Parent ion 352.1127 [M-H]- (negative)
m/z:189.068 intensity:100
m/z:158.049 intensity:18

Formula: C19H19N3O2S
Smiles: COCc1cccc(C(=O)Nc2nnc(-c3ccc(C)cc3C)s2)c1
Name: N-[5-(2,4-dimethylphenyl)-1,3,4-thiadiazol-2-yl]-3-(methoxymethyl)benzamide
Instrument: Bruker timsTOF Pro 2
Collision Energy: 40 eV
Ccs: 196.7
